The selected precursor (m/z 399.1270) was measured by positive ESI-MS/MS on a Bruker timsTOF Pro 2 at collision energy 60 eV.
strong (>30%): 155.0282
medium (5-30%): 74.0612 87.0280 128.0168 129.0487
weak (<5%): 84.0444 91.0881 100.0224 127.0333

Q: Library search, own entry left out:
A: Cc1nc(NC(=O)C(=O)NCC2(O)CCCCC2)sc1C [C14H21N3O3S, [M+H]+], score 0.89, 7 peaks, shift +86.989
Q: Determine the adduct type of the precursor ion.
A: [M+H]+
Q: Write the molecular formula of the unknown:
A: C15H22N6O3S2
Q: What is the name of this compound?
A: 3-(4,5-dimethyl-1,3-thiazol-2-yl)-1-(3-{[(4,5-dimethyl-1,3-thiazol-2-yl)carbamoyl]amino}-2-hydroxypropyl)urea
Q: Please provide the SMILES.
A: Cc1nc(NC(=O)NCC(O)CNC(=O)Nc2nc(C)c(C)s2)sc1C
